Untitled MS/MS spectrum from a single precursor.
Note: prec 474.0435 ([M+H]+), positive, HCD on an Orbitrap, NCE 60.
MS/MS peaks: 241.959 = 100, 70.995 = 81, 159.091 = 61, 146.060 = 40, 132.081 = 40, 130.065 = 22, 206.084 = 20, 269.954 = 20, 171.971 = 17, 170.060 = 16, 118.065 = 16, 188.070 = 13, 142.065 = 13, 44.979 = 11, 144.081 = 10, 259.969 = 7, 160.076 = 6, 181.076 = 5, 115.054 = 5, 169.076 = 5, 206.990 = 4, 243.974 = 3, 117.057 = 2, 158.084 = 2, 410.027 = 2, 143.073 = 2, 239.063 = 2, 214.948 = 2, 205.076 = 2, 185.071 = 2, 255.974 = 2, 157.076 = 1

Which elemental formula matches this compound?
C22H17Cl2N3O3S
Assigned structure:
O=C(Cc1csc(-c2c(Cl)cccc2Cl)n1)NC(Cc1c[nH]c2ccccc12)C(=O)O
